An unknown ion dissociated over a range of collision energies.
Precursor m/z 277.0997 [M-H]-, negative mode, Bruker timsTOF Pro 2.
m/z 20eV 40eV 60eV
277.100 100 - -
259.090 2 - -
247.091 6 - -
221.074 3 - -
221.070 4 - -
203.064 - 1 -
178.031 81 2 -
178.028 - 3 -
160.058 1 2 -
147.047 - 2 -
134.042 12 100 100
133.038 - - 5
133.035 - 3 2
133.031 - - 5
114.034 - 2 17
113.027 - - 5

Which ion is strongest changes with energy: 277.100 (C14H14FN2O3-) at the low end, 134.042 (C8H5FN-) at the high end.
Q: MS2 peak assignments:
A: 134.042 C8H5FN-
Q: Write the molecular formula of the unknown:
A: C14H15FN2O3
Q: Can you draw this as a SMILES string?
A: O=C(c1cc2cc(F)ccc2[nH]1)N1CCOC(CO)C1
